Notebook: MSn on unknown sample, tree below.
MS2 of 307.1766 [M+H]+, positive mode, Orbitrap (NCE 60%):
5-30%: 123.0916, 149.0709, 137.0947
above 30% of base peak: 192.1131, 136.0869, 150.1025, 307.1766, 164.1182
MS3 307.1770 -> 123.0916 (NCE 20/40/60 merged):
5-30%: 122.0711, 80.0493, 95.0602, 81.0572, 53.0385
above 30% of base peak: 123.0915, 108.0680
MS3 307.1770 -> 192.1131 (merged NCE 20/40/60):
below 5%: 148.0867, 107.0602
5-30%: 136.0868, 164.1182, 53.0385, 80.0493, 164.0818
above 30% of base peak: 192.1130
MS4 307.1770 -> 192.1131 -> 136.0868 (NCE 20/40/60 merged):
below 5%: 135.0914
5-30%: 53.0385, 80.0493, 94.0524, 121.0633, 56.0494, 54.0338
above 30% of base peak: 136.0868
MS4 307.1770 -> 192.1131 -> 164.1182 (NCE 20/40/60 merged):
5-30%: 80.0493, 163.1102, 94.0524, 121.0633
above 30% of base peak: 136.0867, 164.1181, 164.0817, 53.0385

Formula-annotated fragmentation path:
C15H23N4O3+ -(C8H12N2O3)-> C7H11N2+
C15H23N4O3+ -(C5H9NO2)-> C10H14N3O+ -(C3H4O)-> C7H10N3+
C15H23N4O3+ -(C5H9NO2)-> C10H14N3O+ -(CO)-> C9H14N3+
Formula: C15H22N4O3
Smiles: CCc1cc(N2CCOC(C(=O)N3CCOCC3)C2)ncn1
Name: 4-(6-ethylpyrimidin-4-yl)-2-(morpholine-4-carbonyl)morpholine
